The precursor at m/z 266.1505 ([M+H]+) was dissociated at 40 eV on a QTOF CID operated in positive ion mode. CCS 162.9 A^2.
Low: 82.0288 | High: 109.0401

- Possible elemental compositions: C13H19N3O3 (+2.2 ppm), C8H20ClN7O (+5.4 ppm), C7H20N7O2P (+6.1 ppm); 10 CHNOPSFCl formulas within 10 ppm
- What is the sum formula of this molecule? C13H19N3O3
- What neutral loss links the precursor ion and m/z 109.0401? C8H15NO2
- Top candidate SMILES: CCOC(=O)C1CCN(C(=O)c2cnn(C)c2)CC1
